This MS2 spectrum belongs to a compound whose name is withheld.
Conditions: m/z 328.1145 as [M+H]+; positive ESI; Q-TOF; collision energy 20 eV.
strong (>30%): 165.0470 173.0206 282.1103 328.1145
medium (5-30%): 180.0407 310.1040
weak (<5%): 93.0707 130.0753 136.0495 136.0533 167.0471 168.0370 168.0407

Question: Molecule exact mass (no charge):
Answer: 327.1082
Question: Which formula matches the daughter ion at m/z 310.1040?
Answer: C16H15F3NO2+
Question: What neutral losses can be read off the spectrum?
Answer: H2O (water) to 310.1040, CH2O2 (formic acid (or H2O + CO)) to 282.1103
Question: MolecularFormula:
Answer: C16H16F3NO3
Question: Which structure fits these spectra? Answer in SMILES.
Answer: O=C(c1ccc(C(F)F)cc1F)N1CCC2(C(=O)O)CCCC12
Question: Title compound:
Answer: rac-(3aR,6aS)-1-[4-(difluoromethyl)-2-fluorobenzoyl]-octahydrocyclopenta[b]pyrrole-3a-carboxylic acid
